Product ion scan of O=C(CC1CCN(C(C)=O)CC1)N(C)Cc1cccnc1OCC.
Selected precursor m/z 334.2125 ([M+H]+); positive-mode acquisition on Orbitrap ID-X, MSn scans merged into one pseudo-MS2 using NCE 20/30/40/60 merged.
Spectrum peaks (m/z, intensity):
224.122/8.1
209.165/5.2
136.075/100.0
126.091/4.3
110.060/40.7
108.044/75.6
99.091/12.2
96.044/8.7
92.049/15.4
83.085/3.0
80.049/89.1
78.034/6.7
70.065/3.5
65.038/33.6
56.049/3.2
55.054/4.2
53.039/66.7
51.023/3.2
